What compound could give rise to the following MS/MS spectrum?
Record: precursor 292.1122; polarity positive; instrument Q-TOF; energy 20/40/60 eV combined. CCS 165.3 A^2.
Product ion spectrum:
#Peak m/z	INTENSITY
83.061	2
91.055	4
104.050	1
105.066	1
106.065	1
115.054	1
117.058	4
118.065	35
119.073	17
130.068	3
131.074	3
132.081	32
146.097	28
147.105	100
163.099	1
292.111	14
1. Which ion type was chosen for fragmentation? [M+H]+
2. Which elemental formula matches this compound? C14H17N3O2S
3. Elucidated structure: Cn1cnc(S(=O)(=O)N2CCCCc3ccccc32)c1
